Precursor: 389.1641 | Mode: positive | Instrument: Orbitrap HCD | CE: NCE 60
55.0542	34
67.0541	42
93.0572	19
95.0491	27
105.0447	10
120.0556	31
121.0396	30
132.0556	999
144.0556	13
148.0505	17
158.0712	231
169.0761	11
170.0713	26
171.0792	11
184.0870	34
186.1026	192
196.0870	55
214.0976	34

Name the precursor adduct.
[M+H]+
Computed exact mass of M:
388.1569
Which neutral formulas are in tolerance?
C19H24N4O3S (-0.2 ppm), C27H20N2O (-1.9 ppm), C13H27Cl2FN6O2 (+3.0 ppm); 54 CHNOPSFCl formulas within 5 ppm
Neutral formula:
C19H24N4O3S
Any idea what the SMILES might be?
N#Cc1ccc(N2CCC(C(=O)N(C3CC3)C3CCS(=O)(=O)C3)CC2)nc1
